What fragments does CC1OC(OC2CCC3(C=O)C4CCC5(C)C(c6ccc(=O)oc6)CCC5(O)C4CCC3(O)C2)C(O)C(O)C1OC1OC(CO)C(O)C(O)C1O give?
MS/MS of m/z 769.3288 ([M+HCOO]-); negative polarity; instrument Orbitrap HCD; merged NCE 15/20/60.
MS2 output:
59.0135   75
71.0135   100
73.0291   71
83.0135   9
85.0292   69
87.0085   13
89.0241   26
95.0136   10
99.0085   11
101.0241   84
113.0242   52
131.0347   15
145.0503   15
161.0454   40
179.0555   17
723.3216   32
